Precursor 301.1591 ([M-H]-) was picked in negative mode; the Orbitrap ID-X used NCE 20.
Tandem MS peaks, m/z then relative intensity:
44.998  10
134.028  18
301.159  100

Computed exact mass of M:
302.1664
Which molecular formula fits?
C14H26N2O3S
Which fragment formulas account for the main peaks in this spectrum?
134.028 C4H8NO2S-
Deduced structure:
CC(C)(NS(C)(=O)=O)C(=O)N1CCC2(CCCC2)CC1
